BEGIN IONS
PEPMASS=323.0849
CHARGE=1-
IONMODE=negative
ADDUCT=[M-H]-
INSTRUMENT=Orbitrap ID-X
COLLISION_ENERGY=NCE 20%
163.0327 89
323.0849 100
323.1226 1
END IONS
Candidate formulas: C8H14F2N8O2S (-2.1 ppm), C10H15ClF2N6O2 (+2.7 ppm), C10H17F5N2O2S (-2.8 ppm), C18H16N2O2S (-3.3 ppm), C11H21N2O5PS (+4.0 ppm); 38 CHNOPSFCl formulas within 5 ppm. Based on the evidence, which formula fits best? C18H16N2O2S. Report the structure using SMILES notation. Cc1ccc2nc(NC(=O)Cc3ccc4c(c3)CCO4)sc2c1.
